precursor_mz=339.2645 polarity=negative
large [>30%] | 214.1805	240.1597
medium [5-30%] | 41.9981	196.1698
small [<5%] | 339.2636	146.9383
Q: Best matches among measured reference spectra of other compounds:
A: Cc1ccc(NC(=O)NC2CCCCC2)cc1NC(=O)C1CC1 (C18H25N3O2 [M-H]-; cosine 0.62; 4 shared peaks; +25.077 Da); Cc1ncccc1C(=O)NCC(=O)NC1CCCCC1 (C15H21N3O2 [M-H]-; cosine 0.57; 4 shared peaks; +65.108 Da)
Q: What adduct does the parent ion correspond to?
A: [M-H]-
Q: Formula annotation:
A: C19H36N2O3
Q: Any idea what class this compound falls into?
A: Fatty acids and conjugates
Q: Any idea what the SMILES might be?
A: O=C(O)CCCCCCCCCCCNC(=O)NC1CCCCC1
Q: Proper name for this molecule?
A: CUDA
Q: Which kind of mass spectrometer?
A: Orbitrap ID-X
Q: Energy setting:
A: 30% (normalized)
